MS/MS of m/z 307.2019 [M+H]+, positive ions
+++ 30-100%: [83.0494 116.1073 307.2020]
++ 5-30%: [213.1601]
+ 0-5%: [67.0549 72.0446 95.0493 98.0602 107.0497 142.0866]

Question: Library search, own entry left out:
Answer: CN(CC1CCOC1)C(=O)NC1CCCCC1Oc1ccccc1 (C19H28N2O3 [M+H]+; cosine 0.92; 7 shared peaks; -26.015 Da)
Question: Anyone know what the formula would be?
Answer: C17H26N2O3
Question: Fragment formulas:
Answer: 213.1601 C11H21N2O2+, 142.0866 C7H12NO2+, 116.1073 C6H14NO+, 83.0494 C5H7O+
Question: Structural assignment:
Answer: C(C)(Oc1ccccc1)C(C)NC(=O)N(C)CC1CCOC1
Question: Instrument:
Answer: Bruker timsTOF Pro 2
Question: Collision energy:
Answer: 20/40/60 eV combined
Question: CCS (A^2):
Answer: 173.1
